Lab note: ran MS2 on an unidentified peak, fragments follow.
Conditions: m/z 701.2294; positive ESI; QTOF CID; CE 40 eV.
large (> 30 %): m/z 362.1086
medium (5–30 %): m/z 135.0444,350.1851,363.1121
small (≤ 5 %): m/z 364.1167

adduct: [2M+Na]+
formula: C16H16F3N3O2
rdbe: 9
name: N-cyclobutyl-7-methyl-4-oxo-N-(2,2,2-trifluoroethyl)-4H-pyrido[1,2-a]pyrimidine-3-carboxamide
smiles: Cc1ccc2ncc(C(=O)N(CC(F)(F)F)C3CCC3)c(=O)n2c1
